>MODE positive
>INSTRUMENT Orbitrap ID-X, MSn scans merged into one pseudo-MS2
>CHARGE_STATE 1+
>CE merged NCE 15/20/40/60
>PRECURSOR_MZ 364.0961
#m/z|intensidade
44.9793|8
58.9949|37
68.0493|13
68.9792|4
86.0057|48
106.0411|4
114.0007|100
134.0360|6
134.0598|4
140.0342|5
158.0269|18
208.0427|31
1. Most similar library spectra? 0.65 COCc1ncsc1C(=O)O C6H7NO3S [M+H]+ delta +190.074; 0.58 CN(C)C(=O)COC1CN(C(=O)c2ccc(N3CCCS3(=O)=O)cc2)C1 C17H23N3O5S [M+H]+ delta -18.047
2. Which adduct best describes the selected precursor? [M+H]+
3. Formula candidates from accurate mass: C16H17N3O5S (-0.2 ppm), C18H14N5O2P (+0.9 ppm), C11H20F3N3O3S2 (-2.7 ppm); 57 CHNOPSFCl formulas within 5 ppm
4. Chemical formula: C16H17N3O5S
5. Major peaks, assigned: 208.0427 C10H10NO2S+, 158.0269 C6H8NO2S+, 114.0007 C4H4NOS+, 86.0057 C3H4NS+, 58.9949 C2H3S+
6. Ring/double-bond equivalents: 10
7. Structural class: Organoheterocyclic compounds > Lactams > Beta lactams
8. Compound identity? cefadroxil
9. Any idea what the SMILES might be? CC1=C(C(=O)O)N2C(=O)C(NC(=O)C(N)c3ccc(O)cc3)C2SC1
